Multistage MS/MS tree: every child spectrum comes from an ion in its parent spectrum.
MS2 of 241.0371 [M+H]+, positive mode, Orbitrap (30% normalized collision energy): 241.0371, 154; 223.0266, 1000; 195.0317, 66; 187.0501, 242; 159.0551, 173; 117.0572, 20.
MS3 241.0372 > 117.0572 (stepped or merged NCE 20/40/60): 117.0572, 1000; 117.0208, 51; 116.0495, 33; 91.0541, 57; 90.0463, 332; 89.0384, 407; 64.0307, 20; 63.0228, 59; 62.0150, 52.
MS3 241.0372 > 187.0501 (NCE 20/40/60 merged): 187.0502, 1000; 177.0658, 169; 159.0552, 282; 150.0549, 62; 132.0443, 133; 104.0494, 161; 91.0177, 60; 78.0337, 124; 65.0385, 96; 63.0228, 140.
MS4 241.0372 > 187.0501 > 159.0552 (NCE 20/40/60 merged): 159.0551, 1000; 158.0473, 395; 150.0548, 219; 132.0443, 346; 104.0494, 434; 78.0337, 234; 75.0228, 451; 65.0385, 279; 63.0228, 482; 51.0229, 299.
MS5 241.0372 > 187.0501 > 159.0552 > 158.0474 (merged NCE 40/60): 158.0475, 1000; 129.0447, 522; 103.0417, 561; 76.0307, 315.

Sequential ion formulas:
C10H10ClN2O3+ -(C2H3ClNO3)-> C8H7N+
C10H10ClN2O3+ -(ClH3O)-> C10H7N2O2+ -(CO)-> C9H7N2O+ -(H)-> C9H6N2O+
Deduce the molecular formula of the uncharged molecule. C10H9ClN2O3. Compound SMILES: O=C(O)c1ccc(Cl)c(N2CCNC2=O)c1.
